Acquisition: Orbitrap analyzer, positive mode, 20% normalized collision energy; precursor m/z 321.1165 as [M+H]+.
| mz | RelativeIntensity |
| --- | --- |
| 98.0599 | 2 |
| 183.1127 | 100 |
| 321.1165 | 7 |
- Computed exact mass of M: 320.1096
- Formulas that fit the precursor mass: C12H23F3O2S2 (+0.2 ppm), C12H15F3N4O3 (-1.3 ppm), C12H18ClF5N2 (+4.2 ppm); 30 CHNOPSFCl formulas within 5 ppm
- Which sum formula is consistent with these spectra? C12H15F3N4O3
- Report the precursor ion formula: C12H16F3N4O3+
- Fragmentation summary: 183.1127 C9H15N2O2+
